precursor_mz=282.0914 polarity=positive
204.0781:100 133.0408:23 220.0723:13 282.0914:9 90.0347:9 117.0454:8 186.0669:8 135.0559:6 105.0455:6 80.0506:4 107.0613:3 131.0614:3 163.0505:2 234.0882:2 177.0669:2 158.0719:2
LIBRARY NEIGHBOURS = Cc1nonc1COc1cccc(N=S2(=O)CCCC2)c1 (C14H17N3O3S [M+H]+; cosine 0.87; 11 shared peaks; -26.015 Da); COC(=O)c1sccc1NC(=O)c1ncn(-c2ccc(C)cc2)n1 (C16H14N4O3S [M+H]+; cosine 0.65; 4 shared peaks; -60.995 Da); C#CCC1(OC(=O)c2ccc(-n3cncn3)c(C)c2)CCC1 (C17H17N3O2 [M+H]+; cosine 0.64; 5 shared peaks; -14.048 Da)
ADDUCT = [M+H]+
NEUTRAL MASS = 281.0834
FORMULA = C12H15N3O3S
GROUPS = benzene ring
SMILES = Cc1nonc1COc1cccc(N=S(C)(C)=O)c1
INSTRUMENT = Bruker timsTOF Pro 2
COLLISION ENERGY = 20 eV
CCS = 160.1
